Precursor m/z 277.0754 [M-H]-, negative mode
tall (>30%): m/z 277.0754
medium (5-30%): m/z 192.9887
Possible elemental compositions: C9H12F2N4O4 (+0.1 ppm), C6H17Cl2FN6O (+0.7 ppm), C12H14N4O2S (-3.8 ppm), C9H16Cl2N6 (+4.8 ppm); 20 CHNOPSFCl formulas within 5 ppm. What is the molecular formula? C12H14N4O2S. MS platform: Orbitrap ID-X. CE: 20% (normalized).
